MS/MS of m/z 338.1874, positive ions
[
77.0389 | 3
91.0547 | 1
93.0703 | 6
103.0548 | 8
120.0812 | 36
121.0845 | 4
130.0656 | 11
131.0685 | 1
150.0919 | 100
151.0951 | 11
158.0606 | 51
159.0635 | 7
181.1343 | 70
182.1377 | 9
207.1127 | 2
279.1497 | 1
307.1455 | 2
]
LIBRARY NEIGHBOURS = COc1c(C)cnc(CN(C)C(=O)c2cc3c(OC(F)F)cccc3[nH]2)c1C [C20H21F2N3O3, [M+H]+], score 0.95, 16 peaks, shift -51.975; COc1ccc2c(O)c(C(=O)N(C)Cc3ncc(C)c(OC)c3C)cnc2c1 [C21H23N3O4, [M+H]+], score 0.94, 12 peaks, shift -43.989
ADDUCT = [M+H]+
NEUTRAL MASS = 337.1790
CANDIDATE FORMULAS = C13H23N9S (+1.2 ppm), C19H28ClNO2 (-2.2 ppm), C20H23N3O2 (+3.3 ppm), C12H24F5N3O2 (+3.7 ppm), C12H28ClN7S (-4.2 ppm); 28 CHNOPSFCl formulas within 10 ppm
FORMULA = C20H23N3O2
FRAGMENTS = 181.1343 C10H17N2O+; 158.0606 C10H8NO+; 150.0919 C9H12NO+; 130.0656 C9H8N+; 120.0812 C8H10N+; 103.0548 C8H7+
RDBE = 11
GROUPS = amide; methoxy; benzene ring; pyridine; indole
SMILES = COc1c(C)cnc(CN(C)C(=O)c2cc3ccc(C)cc3[nH]2)c1C
INSTRUMENT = Bruker timsTOF Pro 2
COLLISION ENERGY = 40 eV
CCS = 187.6
